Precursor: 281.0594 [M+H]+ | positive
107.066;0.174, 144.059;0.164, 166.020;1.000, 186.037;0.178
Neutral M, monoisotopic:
280.0518
Candidate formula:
C12H12N2O4S
Can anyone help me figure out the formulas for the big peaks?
166.020 C7H6N2OS+
Candidate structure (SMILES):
COc1ccc2nc(NC(=O)CCC(=O)O)sc2c1
MS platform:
Bruker timsTOF Pro 2
Energy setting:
40 eV
Collision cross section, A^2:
237.7
